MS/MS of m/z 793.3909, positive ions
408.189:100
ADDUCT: [2M+Na]+
FORMULA: C21H27N3O4
INSTRUMENT: Bruker timsTOF Pro 2
COLLISION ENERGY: 20/40/60 eV combined
CCS: 278.9
